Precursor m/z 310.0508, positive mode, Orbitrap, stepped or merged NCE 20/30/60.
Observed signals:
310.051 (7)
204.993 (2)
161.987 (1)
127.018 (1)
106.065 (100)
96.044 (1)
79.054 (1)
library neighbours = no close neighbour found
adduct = [M+H]+
candidate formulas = C14H13Cl2N3O (-0.1 ppm), C11H9FN5O3P (+2.7 ppm), C11H17FNO2PS2 (+4.2 ppm), C7H10Cl2FN9 (+4.8 ppm); 37 CHNOPSFCl formulas within 5 ppm
formula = C14H13Cl2N3O
fragments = 106.065 C7H8N+
smiles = O=C(NCCc1ccncc1)Nc1ccc(Cl)c(Cl)c1
